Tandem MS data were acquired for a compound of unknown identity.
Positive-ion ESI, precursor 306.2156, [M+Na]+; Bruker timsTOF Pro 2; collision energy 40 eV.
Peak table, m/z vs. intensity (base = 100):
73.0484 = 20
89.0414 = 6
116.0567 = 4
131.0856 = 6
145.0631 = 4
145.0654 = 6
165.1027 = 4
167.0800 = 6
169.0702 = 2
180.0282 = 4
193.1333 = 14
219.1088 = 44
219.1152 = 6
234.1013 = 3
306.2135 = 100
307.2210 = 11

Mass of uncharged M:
283.2260
PRECURSOR_FORMULA:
C15H29N3NaO2+
Which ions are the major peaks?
219.1088 C10H16N2NaO2+, 167.0800 C6H12N2NaO2+, 165.1027 C9H13N2O+, 145.0631 C8H10NaO+, 116.0567 C4H8N2O2+
What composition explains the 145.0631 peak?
C8H10NaO+
Name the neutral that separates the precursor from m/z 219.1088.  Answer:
C5H13N
Neutral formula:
C15H29N3O2
Note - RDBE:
3
Which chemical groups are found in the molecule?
amide; urea
Tentative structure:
CC(C)C(C)NC(=O)NCCC(=O)N1CCCCCC1
